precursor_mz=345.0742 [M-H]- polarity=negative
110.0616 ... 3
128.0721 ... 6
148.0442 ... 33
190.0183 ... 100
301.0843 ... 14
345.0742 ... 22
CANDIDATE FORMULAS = C9H11F5N6O3 (+0.6 ppm), C11H17F3N2O5S (+1.3 ppm), C15H19ClO7 (-1.3 ppm), C16H20ClFO3S (+2.6 ppm), C12H19ClF3N2O2P (-2.9 ppm); 53 CHNOPSFCl formulas within 5 ppm
FORMULA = C11H17F3N2O5S
SMILES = O=C(O)C1CCCN(S(=O)(=O)N2CCC(O)(C(F)(F)F)C2)C1
INSTRUMENT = Orbitrap ID-X
COLLISION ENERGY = NCE 30%
